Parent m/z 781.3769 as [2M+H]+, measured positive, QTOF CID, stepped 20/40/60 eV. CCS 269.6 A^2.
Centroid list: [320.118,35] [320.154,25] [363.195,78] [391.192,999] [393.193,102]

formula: C18H26N6O2S
